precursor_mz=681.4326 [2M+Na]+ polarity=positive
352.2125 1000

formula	C18H27N5O
instrument	Bruker timsTOF Pro 2
collision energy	20 eV
ccs	268.5
